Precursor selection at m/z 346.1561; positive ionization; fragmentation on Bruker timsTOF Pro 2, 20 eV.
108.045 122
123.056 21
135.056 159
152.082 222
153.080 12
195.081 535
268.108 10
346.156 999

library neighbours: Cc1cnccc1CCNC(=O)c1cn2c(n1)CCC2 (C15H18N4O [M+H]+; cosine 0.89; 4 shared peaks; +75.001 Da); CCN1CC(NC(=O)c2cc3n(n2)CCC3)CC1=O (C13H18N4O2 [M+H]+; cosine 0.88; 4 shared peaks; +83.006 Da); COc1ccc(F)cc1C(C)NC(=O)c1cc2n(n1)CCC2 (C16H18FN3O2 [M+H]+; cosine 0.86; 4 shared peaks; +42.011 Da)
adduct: [M+H]+
formula: C21H19N3O2
groups: amide, benzene ring, pyrimidine
smiles: c1cccc(C(=O)N2CCc3nc[nH]c(=O)c3C2)c1Cc1ccccc1
